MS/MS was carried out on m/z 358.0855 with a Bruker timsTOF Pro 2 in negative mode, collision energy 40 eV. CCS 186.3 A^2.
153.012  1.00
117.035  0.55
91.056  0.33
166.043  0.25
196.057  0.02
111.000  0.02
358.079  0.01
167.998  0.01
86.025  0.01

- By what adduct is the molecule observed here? [M-H]-
- Which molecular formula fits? C19H18ClNO4
- From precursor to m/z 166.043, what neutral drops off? C10H8O4
- Notes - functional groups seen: carboxylic acid, amide, benzene ring, morpholine, aryl chloride
- SMILES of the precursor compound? O=C(O)c1ccc(CC(=O)N2CCOC(c3cccc(Cl)c3)C2)cc1
- Library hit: 4-{2-[2-(3-chlorophenyl)morpholin-4-yl]-2-oxoethyl}benzoic acid
